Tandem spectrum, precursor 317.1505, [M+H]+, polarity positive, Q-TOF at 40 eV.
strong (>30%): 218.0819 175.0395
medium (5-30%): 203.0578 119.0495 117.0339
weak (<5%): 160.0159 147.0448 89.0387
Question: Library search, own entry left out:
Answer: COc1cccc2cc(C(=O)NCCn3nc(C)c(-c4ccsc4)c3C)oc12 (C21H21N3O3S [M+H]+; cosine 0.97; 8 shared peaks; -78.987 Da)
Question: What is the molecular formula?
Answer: C17H20N2O4
Question: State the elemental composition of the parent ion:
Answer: C17H21N2O4+
Question: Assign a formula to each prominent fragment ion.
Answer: 218.0819 C12H12NO3+; 203.0578 C11H9NO3+; 175.0395 C10H7O3+; 119.0495 C8H7O+; 117.0339 C8H5O+
Question: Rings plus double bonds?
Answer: 9
Question: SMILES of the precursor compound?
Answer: CCCC1C(=O)NCCN1C(=O)c1cc2cccc(OC)c2o1
